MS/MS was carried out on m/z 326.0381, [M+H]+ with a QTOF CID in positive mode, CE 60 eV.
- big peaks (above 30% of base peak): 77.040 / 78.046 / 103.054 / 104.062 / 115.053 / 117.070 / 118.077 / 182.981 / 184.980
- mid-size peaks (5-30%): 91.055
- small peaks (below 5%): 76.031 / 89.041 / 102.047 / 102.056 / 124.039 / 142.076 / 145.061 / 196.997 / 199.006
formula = C14H16BrNO3
smiles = Cc1cc(CCC(=O)NC2(C(=O)O)CC2)ccc1Br
